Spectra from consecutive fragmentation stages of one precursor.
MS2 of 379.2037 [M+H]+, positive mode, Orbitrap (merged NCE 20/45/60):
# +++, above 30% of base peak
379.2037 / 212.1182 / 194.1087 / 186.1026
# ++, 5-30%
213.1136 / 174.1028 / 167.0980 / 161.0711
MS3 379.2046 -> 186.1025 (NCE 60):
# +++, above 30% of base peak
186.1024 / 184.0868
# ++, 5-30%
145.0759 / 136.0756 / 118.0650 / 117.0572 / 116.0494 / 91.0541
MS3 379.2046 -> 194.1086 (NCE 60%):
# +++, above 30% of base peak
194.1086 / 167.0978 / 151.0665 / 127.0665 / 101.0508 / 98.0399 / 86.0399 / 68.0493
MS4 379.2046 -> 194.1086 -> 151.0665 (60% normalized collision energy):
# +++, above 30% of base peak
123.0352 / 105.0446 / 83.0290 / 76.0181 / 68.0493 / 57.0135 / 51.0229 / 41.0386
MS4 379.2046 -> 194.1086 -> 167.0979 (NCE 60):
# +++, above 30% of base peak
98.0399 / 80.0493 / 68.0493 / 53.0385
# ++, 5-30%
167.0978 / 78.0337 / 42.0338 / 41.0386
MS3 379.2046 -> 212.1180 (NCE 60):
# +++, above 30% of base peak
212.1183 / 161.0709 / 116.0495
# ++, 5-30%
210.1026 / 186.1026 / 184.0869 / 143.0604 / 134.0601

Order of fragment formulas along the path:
C21H24FN6+ -(C10H12FN3)-> C11H12N3+
C21H24FN6+ -(C11H11N3)-> C10H13FN3+ -(C2H5N)-> C8H8FN2+
C21H24FN6+ -(C11H11N3)-> C10H13FN3+ -(CHN)-> C9H12FN2+
C21H24FN6+ -(C8H10FN3)-> C13H14N3+
1. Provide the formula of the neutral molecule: C21H23FN6
2. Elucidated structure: Cc1nc(C2CC2)nc(N2CCN(c3nc4c(cc3C#N)CCC4)CC2)c1F
